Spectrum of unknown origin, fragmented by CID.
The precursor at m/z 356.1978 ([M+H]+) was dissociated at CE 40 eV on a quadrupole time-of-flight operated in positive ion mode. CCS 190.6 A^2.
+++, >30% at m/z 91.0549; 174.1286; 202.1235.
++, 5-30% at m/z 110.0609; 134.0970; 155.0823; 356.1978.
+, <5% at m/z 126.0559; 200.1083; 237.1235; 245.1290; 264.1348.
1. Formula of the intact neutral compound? C20H25N3O3
2. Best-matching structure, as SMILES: O=C(C1CCCN(Cc2ccccc2)C1)N1CC(c2cc(CO)on2)C1
